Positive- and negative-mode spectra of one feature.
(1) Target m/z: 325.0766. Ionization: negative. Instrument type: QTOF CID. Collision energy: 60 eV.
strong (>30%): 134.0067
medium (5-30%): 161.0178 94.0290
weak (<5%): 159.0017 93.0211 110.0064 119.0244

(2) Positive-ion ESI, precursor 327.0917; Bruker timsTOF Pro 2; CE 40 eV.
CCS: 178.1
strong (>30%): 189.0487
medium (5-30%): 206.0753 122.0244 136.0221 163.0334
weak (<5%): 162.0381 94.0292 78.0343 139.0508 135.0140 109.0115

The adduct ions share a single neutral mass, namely 326.0839 from 325.0766 as [M-H]-; 326.0844 from 327.0917 as [M+H]+.
{"formula": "C16H14N4O2S", "fragments": "from the [M+H]+ precursor, 206.0753 C10H12N3S+, 189.0487 C10H9N2S+, 163.0334 C8H7N2S+, 122.0244 C6H4NO2+", "smiles": "CC(NC(=O)c1ccncc1O)c1nc(-c2cccnc2)cs1"}
